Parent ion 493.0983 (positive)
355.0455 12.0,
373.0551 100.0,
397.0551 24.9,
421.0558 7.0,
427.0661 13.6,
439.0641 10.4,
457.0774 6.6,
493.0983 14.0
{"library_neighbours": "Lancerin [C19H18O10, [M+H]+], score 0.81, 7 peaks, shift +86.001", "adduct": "[M+H]+", "neutral_mass": "492.0904", "candidate_formulas": "C17H23ClFN6O4PS (-0.3 ppm), C22H20O13 (+1.3 ppm), C24H17FN4O5S (+1.3 ppm); 265 CHNOPSFCl formulas within 5 ppm", "formula": "C22H20O13", "fragments": "427.0661 C21H15O10+, 421.0558 C22H13O9+, 397.0551 C20H13O9+, 373.0551 C18H13O9+, 355.0455 C18H11O8+", "class": "Anthracenes", "smiles": "Cc1c(C(=O)O)c(O)cc2c1C(=O)c1c(O)c(C3OC(CO)C(O)C(O)C3O)c(O)c(O)c1C2=O", "name": "Carminic acid", "instrument": "Orbitrap ID-X", "collision_energy": "NCE 15%"}
